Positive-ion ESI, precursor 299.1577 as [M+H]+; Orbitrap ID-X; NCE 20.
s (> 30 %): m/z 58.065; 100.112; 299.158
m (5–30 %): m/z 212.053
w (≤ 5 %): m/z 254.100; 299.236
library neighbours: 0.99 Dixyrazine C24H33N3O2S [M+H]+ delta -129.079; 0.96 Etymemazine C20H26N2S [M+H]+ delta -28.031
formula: C18H22N2S
diagnostic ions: 58.065 = dimethyliminium
rdbe: 9
groups: tertiary amine; aniline nitrogen; benzene ring
name: trimeprazine
smiles: CC(CN(C)C)CN1c2ccccc2Sc2ccccc21
